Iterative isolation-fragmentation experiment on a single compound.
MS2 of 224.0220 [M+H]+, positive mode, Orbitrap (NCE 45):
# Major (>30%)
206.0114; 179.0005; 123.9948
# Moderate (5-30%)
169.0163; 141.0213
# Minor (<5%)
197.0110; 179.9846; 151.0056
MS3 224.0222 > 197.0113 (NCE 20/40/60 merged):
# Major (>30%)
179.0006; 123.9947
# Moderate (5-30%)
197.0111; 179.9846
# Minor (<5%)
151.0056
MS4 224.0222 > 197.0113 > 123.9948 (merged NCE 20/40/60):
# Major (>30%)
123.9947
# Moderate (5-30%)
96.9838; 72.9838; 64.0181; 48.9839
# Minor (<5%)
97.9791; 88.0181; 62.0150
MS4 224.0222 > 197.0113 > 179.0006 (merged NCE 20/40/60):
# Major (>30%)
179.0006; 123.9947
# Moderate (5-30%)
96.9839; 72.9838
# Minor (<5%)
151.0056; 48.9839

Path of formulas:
C9H7ClN3O2+ -(CHN)-> C8H6ClN2O2+ -(H2O)-> C8H4ClN2O+
Anyone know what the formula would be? C9H6ClN3O2. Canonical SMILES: O=C(O)c1cc(Cl)ccc1-n1cncn1. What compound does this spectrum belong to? 5-CHLORO-2-(1H-1,2,4-TRIAZOL-1-YL)BENZOIC ACID.
